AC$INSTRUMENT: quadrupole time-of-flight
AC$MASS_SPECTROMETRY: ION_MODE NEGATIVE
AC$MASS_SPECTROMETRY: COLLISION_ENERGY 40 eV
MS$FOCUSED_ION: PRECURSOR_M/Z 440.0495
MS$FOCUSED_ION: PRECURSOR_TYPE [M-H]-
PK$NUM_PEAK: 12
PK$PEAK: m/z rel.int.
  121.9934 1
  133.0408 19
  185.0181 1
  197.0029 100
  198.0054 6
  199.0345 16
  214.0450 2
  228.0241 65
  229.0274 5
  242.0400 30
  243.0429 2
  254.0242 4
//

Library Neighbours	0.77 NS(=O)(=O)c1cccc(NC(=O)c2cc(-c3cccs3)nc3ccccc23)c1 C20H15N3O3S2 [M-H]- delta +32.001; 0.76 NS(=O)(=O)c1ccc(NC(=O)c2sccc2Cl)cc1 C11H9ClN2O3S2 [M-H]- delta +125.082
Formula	C19H15N5O4S2
Smiles	NS(=O)(=O)c1cccc(NC(=O)Cn2cnc3c(-c4ccccc4)nsc3c2=O)c1
